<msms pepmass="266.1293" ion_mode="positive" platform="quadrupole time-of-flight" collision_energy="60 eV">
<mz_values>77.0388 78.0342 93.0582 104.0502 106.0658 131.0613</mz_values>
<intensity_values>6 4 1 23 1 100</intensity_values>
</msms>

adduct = [M+H]+
formula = C16H15N3O
smiles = CN(C(=O)Cc1c[nH]c2ncccc12)c1ccccc1
name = N-methyl-N-phenyl-2-{1H-pyrrolo[2,3-b]pyridin-3-yl}acetamide
